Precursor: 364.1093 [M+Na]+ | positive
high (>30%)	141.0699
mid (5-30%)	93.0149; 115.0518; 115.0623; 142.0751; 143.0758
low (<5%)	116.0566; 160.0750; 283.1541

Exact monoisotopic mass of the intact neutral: 341.1198
Which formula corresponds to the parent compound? C18H19N3O2S
Major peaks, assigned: 141.0699 C11H9+
What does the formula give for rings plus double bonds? 11
Report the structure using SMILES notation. COc1ccc2ccccc2c1CNC(=O)N(C)Cc1nccs1
Which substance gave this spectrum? 1-[(2-methoxynaphthalen-1-yl)methyl]-3-methyl-3-[(1,3-thiazol-2-yl)methyl]urea
MS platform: Bruker timsTOF Pro 2
Energy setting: 60 eV
CCS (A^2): 172.5
